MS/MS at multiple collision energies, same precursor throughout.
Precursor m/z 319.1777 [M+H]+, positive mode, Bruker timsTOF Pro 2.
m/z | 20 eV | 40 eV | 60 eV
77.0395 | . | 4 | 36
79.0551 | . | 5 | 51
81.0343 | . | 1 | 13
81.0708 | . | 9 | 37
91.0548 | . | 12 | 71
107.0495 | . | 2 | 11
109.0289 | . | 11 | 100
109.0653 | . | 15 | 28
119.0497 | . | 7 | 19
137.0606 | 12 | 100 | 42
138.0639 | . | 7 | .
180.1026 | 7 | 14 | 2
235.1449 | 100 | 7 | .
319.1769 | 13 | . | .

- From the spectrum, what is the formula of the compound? C16H22N4O3
- Report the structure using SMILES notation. Cc1nc(CN2CCN(C(=O)c3occc3C(C)C)CC2)no1
